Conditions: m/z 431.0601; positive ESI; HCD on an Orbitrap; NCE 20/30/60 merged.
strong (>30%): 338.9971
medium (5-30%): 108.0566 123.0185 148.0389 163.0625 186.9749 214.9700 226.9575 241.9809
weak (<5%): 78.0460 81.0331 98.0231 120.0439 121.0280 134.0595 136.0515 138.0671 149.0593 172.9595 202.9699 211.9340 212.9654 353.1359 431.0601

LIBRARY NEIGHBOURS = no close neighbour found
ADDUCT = [M+H]+
FORMULA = C20H19BrN2O4
FRAGMENTS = 338.9971 C13H12BrN2O4+, 241.9809 C9H9BrNO2+, 226.9575 C8H6BrNO2+, 214.9700 C8H8BrO2+, 123.0185 C5H3N2O2+
GROUPS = imide, methoxy, benzene ring, aryl bromide
SMILES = COc1cc(OC)c(C=NN2C(=O)C3C(C2=O)C2C=CC3C23CC3)cc1Br
